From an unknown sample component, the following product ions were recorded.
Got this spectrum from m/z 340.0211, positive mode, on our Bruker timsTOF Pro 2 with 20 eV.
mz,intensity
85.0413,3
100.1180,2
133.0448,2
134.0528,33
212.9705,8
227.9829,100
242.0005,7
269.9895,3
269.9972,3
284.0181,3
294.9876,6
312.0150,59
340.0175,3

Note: [M+H]+ assumed; M = 340.0211 - 1.0073 = 339.0138 Da.
Allowing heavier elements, C12H11BrFN5O fits at +2.1 ppm (RDBE 9).
Reading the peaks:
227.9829 C9H8BrFN+, loss of C3H4N4O
212.9705 C9H7BrF+, loss of C3H5N5O
134.0528 C9H7F+, loss of C3H5BrN5O
Assign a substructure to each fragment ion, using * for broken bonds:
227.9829 *N1CCc2cc(Br)cc(F)c2C1
212.9705 *CCc1cc(Br)cc(F)c1C*
Record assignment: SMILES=O=C(Cn1cnnn1)N1CCc2cc(Br)cc(F)c2C1; formula=C12H11BrFN5O
